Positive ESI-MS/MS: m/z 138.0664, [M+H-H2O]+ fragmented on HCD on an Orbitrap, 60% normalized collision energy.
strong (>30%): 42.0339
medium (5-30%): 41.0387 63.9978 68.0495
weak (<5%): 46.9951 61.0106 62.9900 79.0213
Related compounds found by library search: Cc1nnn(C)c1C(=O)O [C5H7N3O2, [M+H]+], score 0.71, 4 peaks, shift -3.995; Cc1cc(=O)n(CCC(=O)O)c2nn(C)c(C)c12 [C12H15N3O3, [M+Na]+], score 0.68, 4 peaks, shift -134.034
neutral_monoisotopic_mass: 155.0695
Candidate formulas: C6H9N3O2 (+1.4 ppm)
Formula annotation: C6H9N3O2
Any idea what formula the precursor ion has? C6H8N3O+
